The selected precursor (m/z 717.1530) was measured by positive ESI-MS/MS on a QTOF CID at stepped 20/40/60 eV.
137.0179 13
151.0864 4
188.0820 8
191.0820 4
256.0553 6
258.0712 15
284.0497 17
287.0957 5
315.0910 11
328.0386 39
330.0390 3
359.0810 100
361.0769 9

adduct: [2M+H]+
formula: C16H14N4O4S
precursor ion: C32H29N8O8S2+
fragments: 359.0810 C16H15N4O4S+; 328.0386 C15H10N3O4S+; 137.0179 C6H5N2S+
rdbe: 12
smiles: CNC(=O)c1ccc(NC(=O)Cn2c(-c3cccs3)noc2=O)cc1
name: N-methyl-4-{2-[5-oxo-3-(thiophen-2-yl)-4,5-dihydro-1,2,4-oxadiazol-4-yl]acetamido}benzamide
